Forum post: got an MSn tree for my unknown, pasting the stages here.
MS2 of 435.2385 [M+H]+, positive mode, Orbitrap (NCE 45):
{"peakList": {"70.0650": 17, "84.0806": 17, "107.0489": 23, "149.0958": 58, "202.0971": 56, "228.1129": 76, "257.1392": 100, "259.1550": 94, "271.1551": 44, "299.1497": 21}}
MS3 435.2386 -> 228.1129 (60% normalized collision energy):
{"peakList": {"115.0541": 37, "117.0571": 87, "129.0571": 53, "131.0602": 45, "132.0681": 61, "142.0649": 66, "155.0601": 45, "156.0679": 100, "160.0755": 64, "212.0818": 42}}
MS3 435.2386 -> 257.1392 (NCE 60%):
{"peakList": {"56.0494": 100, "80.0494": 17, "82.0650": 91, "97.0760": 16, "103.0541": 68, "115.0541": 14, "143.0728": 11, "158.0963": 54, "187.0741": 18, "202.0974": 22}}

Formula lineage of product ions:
C25H31N4O3+ -(C12H17NO2)-> C13H14N3O+
C25H31N4O3+ -(C11H14O2)-> C14H17N4O+
Which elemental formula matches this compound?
C25H30N4O3
Proposed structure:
CC(C)c1ccc(OCC(=O)N2CCC(c3nn(C)c(=O)n3-c3ccccc3)CC2)cc1
